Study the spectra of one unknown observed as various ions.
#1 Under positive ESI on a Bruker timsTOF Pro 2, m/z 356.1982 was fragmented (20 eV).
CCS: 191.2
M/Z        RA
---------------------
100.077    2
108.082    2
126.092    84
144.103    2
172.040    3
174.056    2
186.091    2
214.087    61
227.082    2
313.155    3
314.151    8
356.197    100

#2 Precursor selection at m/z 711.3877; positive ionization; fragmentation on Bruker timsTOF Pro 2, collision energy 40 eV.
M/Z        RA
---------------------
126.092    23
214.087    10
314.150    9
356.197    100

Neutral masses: 355.1909 from 356.1982 as [M+H]+, 355.1902 from 711.3877 as [2M+H]+.
formula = C20H25N3O3
fragments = from the [2M+H]+ precursor, 356.197 C20H26N3O3+, 314.150 C17H20N3O3+, 214.087 C13H12NO2+, 126.092 C7H12NO+
smiles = CCCOc1nc2ccccc2cc1C(=O)N1CC(N2CCC(O)C2)C1
